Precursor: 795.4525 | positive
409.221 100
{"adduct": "[2M+Na]+", "formula": "C21H30N4O3", "rdbe": "9", "instrument": "Bruker timsTOF Pro 2", "collision_energy": "stepped 20/40/60 eV", "ccs": "276.6"}
